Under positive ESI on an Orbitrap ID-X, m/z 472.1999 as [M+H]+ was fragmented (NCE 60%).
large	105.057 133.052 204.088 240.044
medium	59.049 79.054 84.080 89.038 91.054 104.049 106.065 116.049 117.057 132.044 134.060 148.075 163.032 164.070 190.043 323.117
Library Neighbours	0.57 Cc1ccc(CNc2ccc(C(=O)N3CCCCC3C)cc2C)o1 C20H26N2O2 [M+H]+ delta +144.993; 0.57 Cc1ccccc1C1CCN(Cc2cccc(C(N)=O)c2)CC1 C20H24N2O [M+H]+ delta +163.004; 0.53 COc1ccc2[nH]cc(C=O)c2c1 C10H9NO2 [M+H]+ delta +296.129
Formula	C23H29N5O4S
Smiles	c1(NC(=O)C2CCCCN2S(=O)(=O)c2ccc3c(c2)nnn3CCOC)ccccc1CC
Name	N-(2-ethylphenyl)-1-{[1-(2-methoxyethyl)-1H-1,2,3-benzotriazol-5-yl]sulfonyl}piperidine-2-carboxamide
